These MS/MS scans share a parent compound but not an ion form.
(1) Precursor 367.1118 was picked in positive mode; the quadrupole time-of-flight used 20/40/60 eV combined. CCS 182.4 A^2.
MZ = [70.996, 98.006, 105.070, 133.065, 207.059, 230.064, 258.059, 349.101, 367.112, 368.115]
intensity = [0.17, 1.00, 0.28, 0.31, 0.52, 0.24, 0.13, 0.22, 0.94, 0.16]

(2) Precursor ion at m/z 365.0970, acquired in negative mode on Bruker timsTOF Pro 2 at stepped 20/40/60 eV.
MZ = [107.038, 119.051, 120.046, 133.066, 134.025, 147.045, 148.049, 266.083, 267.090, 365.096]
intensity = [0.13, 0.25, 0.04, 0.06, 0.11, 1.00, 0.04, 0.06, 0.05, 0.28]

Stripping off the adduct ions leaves 366.1045 from 367.1118 as [M+H]+; 366.1043 from 365.0970 as [M-H]-.
Provide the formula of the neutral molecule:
C20H18N2O3S
Major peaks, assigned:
from the [M+H]+ precursor, 349.101 C20H17N2O2S+, 207.059 C10H11N2OS+, 133.065 C9H9O+, 105.070 C8H9+, 98.006 C4H4NS+
Structure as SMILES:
C1(C(=O)Nc2cccc(OCc3cscn3)c2)COc2ccccc2C1
